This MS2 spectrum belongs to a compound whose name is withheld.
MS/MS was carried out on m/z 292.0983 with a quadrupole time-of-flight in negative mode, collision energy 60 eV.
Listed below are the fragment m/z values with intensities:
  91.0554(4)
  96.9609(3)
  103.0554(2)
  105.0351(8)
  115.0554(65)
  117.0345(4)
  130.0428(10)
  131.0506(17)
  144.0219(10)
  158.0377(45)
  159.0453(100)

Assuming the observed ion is [M-H]-, M is 292.0983 + 1.0073 = 293.1056 Da.
Candidate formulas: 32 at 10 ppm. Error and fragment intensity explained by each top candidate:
C18H15NO3 +1.3 ppm, 99%
C15H16FNO4 -2.6 ppm, 99%
C8H13F2N7O3 +2.7 ppm, 99%
C13H16ClN5O +4.2 ppm, 99%
C12H16N5O2P +4.8 ppm, 99%
Coverage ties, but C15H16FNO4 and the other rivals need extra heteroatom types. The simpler C18H15NO3 is right (+1.3 ppm; RDBE 12).
Assigned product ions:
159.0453 C10H7O2-, loss of C8H7NO
158.0377 C10H6O2-, loss of C8H8NO
144.0219 C9H4O2-, loss of C9H10NO
131.0506 C9H7O-, loss of C9H7NO2
130.0428 C9H6O-, loss of C9H8NO2
117.0345 C8H5O-, loss of C10H9NO2
115.0554 C9H7-, loss of C9H7NO3
105.0351 C7H5O-, loss of C11H9NO2
91.0554 C7H7-, loss of C11H7NO3
Interpreted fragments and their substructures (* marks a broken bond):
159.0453 *c1cc(=O)c2ccc(C)cc2o1
158.0377 *c1cc(=O)c2ccc(C)cc2o1
144.0219 *c1ccc2c(=O)cc(*)oc2c1
91.0554 *c1ccc(C)cc1
Everything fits Cc1ccc(NC(=O)c2cc(=O)c3ccc(C)cc3o2)cc1, a C18H15NO3 molecule.
